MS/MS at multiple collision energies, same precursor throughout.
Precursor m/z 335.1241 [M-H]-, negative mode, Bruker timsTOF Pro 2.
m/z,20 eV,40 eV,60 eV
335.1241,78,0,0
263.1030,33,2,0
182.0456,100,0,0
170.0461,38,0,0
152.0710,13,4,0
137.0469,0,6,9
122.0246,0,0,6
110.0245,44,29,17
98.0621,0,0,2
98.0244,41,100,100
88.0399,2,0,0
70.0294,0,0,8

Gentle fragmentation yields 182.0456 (C8H8NO4-) as the main ion, while stronger fragmentation makes 98.0244 (C4H4NO2-) the main ion.
- Dominant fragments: 263.1030 C13H15N2O4-; 182.0456 C8H8NO4-; 170.0461 C7H8NO4-; 152.0710 C8H10NO2-; 110.0245 C5H4NO2-; 98.0244 C4H4NO2-
- MolecularFormula: C16H20N2O6
- Structural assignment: COc1cc(OC)cc(N2CC(C(=O)NCCC(=O)O)CC2=O)c1
- Name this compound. 3-{[1-(3,5-dimethoxyphenyl)-5-oxopyrrolidin-3-yl]formamido}propanoic acid
